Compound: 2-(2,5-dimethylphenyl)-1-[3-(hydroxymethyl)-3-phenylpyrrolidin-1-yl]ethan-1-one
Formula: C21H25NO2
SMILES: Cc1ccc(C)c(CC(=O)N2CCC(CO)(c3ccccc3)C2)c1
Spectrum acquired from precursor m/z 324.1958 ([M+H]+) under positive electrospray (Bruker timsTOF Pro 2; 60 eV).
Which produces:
68.050 3 C4H6N+
77.039 9 C6H5+
78.047 2 C6H6+
79.055 4 C6H7+
91.055 95 C7H7+
93.070 4 C7H9+
103.055 11 C8H7+
104.062 10 C8H8+
115.055 8 C9H7+
117.070 14 C9H9+
119.086 100 C9H11+
127.055 2 C10H7+
128.062 9 C10H8+
130.066 3 C9H8N+
131.086 3 C10H11+
132.081 3 C9H10N+
160.113 3 C11H14N+
